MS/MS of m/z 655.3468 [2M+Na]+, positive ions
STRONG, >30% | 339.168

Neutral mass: 316.1787. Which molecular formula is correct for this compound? C18H24N2O3. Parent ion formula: C36H48N4NaO6+. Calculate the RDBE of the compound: 8. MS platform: Bruker timsTOF Pro 2. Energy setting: 40 eV. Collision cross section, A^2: 261.9.
